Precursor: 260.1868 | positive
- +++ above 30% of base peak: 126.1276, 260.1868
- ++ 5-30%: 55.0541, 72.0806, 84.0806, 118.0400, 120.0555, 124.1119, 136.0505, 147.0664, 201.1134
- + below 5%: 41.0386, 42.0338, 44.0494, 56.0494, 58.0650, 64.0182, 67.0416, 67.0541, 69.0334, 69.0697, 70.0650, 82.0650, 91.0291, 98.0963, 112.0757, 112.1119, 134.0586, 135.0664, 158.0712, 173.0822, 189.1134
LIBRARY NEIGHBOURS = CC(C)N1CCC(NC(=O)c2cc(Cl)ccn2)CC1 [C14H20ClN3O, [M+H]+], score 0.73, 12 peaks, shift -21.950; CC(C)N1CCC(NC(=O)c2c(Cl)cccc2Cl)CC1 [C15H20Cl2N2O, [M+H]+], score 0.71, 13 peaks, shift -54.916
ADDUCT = [M+H]+
FORMULA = C14H21N5
PRECURSOR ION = C14H22N5+
FRAGMENTS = 201.1134 C11H13N4+, 147.0664 C7H7N4+, 126.1276 C8H16N+
SMILES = CCCN1CCC(CNc2nccc3[nH]cnc23)C1
INSTRUMENT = Orbitrap ID-X, MSn scans merged into one pseudo-MS2
COLLISION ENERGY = stepped or merged NCE 20/40/45/60
